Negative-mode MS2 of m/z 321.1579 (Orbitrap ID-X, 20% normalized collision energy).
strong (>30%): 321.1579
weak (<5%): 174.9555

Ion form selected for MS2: [M-H]-
Identify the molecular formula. C16H18N8
